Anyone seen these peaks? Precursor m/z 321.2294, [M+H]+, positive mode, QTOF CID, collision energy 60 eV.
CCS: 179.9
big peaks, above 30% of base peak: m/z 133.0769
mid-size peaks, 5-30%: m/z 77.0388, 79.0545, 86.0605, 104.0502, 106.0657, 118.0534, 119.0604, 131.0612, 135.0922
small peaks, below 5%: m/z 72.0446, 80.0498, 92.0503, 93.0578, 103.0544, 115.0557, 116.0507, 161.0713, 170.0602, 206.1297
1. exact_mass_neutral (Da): 320.2212
2. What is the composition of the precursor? C17H29N4O2+
3. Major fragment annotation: 135.0922 C8H11N2+; 133.0769 C8H9N2+; 131.0612 C8H7N2+; 119.0604 C7H7N2+; 118.0534 C7H6N2+; 106.0657 C7H8N+; 86.0605 C4H8NO+; 79.0545 C6H7+
4. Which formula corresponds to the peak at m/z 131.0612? C8H7N2+
5. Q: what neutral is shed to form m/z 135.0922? C9H18N2O2
6. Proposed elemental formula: C17H28N4O2
7. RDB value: 6
8. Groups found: amide; pyrazole
9. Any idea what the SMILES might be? CCC(CC)C(=O)NC1CCCc2cn(CC(=O)N(C)C)nc21
10. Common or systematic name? N-{2-[(dimethylcarbamoyl)methyl]-4,5,6,7-tetrahydro-2H-indazol-7-yl}-2-ethylbutanamide
